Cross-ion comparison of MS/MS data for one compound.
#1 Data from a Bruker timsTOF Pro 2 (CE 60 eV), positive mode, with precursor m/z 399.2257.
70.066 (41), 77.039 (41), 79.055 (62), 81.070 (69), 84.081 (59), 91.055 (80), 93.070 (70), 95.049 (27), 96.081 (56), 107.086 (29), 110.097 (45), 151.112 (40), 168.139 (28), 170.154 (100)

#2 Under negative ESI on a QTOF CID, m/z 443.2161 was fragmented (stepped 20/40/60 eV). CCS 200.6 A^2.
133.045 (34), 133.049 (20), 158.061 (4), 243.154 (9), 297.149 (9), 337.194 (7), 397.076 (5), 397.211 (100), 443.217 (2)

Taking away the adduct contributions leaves 398.2184 from 399.2257 as [M+H]+; 398.2179 from 443.2161 as [M+HCOO]-.
Q: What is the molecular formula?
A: C21H29F3N2O2
Q: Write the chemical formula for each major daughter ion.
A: from the [M+HCOO]- precursor, 397.211 C21H28F3N2O2-; 158.061 C10H8NO-; 133.045 C9H6F-
Q: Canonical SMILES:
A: O=C(NCC(Cc1ccccc1)C(F)(F)F)N1CCCC(C2CCCCO2)C1
Q: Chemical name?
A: N-(2-benzyl-3,3,3-trifluoropropyl)-3-(oxan-2-yl)piperidine-1-carboxamide
